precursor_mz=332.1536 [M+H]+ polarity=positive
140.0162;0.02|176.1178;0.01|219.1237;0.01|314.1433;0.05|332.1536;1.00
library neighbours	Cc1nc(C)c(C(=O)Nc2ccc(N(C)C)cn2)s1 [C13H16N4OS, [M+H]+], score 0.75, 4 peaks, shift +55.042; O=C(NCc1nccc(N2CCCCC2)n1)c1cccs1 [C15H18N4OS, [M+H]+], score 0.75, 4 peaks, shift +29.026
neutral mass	331.1467
candidate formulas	C16H21N5OS (-1.1 ppm), C10H20F3N5O4 (-1.3 ppm), C13H27F2NO2S2 (+3.6 ppm), C8H20ClF2N9O (+4.8 ppm); 21 CHNOPSFCl formulas within 5 ppm
formula	C16H21N5OS
rdbe	9
smiles	Cc1cc(N2CCCC2)nc(CNC(=O)c2sc(C)nc2C)n1
instrument	Orbitrap ID-X
collision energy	20% (normalized)
